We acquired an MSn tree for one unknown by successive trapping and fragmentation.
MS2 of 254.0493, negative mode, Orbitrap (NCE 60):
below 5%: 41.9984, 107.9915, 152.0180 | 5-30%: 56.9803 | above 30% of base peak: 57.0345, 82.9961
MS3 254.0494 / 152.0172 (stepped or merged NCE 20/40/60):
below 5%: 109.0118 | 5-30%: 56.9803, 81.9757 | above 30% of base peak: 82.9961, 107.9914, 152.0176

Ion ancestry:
C11H12NO4S-, minus C4H6O3 gives C7H6NOS-
1. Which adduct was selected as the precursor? [M-H]-
2. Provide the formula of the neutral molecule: C11H13NO4S
3. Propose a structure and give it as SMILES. O=C(O)CC1COCCN1C(=O)c1ccsc1
